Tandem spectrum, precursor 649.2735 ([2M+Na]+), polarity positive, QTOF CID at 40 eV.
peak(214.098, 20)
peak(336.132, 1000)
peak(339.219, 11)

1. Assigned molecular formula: C17H19N3O3
2. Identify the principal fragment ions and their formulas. 336.132 C17H19N3NaO3+
3. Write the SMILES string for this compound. O=C(NCCNC(=O)c1ccco1)NC1CCc2ccccc21
